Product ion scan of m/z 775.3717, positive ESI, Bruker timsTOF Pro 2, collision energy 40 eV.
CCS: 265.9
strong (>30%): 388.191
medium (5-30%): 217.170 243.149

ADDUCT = [2M+H]+
NEUTRAL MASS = 387.1826
FORMULA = C20H26ClN5O
SMILES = Cn1cc(Cl)c(CNC(=O)N2CCC3(CCN(Cc4ccccc4)C3)C2)n1
